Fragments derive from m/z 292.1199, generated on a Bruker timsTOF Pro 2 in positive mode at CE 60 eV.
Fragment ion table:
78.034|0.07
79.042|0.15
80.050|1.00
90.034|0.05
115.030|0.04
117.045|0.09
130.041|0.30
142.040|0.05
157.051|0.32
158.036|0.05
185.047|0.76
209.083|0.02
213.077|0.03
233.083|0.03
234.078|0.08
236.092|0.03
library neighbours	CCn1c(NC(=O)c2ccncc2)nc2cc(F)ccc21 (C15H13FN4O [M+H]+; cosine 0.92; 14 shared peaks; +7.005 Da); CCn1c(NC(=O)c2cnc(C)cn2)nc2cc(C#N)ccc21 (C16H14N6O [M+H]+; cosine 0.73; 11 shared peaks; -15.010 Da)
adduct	[M+H]+
neutral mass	291.1120
candidate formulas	C13H14FN5O2 (-1.8 ppm), C16H13N5O (+2.1 ppm), C10H20F3NO3S (+3.5 ppm), C7H16F3N5O4 (-9.7 ppm); 28 CHNOPSFCl formulas within 10 ppm
formula	C16H13N5O
groups	amide; nitrile; benzene ring; pyridine; imidazole
smiles	CCn1c(NC(=O)c2ccncc2)nc2cc(C#N)ccc21
